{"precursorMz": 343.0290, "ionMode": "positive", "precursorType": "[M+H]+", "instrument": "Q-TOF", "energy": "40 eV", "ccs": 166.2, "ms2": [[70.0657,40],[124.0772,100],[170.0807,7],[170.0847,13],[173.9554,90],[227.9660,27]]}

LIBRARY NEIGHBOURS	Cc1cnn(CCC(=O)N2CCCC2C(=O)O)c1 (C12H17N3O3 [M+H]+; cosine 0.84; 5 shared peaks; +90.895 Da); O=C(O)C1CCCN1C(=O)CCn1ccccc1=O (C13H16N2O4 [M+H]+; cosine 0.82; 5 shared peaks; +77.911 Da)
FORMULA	C13H15BrN2O4
PRECURSOR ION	C13H16BrN2O4+
DIAGNOSTIC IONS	70.0657 = pyrrolinium (proline/pyrrolidine immonium)
NAME	1-[3-(5-bromo-2-oxo-1,2-dihydropyridin-1-yl)propanoyl]pyrrolidine-2-carboxylic acid
SMILES	O=C(O)C1CCCN1C(=O)CCn1cc(Br)ccc1=O
